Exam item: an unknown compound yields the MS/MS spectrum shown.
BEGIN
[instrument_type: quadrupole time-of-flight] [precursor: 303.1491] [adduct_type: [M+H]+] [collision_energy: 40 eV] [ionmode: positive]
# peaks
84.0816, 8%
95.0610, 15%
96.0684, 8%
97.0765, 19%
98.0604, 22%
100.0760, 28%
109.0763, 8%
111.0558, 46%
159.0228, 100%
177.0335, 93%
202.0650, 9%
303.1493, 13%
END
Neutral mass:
302.1413
Which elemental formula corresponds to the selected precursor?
C12H23N4O3S+
What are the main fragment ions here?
177.0335 C5H9N2O3S+; 159.0228 C5H7N2O2S+; 100.0760 C5H10NO+
Composition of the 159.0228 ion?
C5H7N2O2S+
m/z 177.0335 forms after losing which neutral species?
C7H14N2
Predicted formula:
C12H22N4O3S
Rings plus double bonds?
4
Groups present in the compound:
tertiary amine; sulfonamide; morpholine; pyrazole
Output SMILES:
Cc1cnn(C)c1S(=O)(=O)N1CCOC(CN(C)C)C1
